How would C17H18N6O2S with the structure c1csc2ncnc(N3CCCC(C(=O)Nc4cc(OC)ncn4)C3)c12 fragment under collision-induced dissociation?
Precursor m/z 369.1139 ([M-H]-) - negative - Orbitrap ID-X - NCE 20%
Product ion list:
mass/charge;Relative intensity;Annotation
369.1138;999;C17H17N6O2S-
124.0511;515;C5H6N3O-
200.1266;127;
44.9977;124;
199.1237;64;
206.0927;62;C10H12N3O2-
301.0759;33;
